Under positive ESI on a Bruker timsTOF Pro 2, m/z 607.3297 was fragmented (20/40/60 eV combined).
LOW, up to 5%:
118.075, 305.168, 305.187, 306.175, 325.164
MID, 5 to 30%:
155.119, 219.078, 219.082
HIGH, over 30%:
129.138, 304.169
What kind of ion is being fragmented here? [2M+H]+
Empirical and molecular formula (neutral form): C13H25N3O3S
What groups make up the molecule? sulfone, tertiary amine, urea, piperidine
Predicted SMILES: N(CC1CCS(=O)(=O)C1)C(=O)NCCN1CCCCC1
